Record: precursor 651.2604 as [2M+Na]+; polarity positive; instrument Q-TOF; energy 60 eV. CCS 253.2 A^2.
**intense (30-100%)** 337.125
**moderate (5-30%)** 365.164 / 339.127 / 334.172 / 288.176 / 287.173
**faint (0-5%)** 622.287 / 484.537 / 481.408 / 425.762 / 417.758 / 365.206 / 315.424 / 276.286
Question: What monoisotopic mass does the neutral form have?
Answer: 314.1354
Question: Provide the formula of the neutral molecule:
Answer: C14H17F3N4O
